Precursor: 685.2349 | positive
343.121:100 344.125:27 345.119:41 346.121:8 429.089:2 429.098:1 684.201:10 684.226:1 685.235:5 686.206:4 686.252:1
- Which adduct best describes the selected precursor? [2M+H]+
- What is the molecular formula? C19H19ClN2O2
- Which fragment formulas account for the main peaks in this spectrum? 343.121 C19H20ClN2O2+
- Which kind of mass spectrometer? Bruker timsTOF Pro 2
- CE: 20 eV
- CCS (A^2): 240.8
